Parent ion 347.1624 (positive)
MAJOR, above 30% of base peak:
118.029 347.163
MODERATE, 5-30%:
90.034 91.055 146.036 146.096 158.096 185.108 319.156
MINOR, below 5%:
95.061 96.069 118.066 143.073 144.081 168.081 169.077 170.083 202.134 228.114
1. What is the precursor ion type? [M+H]+
2. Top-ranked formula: C19H18N6O
3. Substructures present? amide, benzene ring, pyrazole
4. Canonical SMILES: CCc1c(NC(=O)c2ccc3[nH]nnc3c2)cnn1-c1ccccc1C
5. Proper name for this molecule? N-[5-ethyl-1-(2-methylphenyl)-1H-pyrazol-4-yl]-1H-1,2,3-benzotriazole-5-carboxamide
6. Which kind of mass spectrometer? Bruker timsTOF Pro 2
7. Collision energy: 20/40/60 eV combined
8. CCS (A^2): 191.2
